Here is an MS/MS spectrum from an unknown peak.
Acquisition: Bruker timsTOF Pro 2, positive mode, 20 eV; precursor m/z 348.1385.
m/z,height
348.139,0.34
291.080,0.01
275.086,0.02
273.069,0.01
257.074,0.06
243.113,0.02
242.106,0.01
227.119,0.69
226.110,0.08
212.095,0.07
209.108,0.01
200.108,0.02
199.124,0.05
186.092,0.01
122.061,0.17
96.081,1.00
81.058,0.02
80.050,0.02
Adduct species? [M+H]+. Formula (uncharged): C17H21N3O3S. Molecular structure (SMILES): c1(C)ccc(NC(=O)c2ccc(C)n2C)cc1S(=O)(=O)NC1CC1.
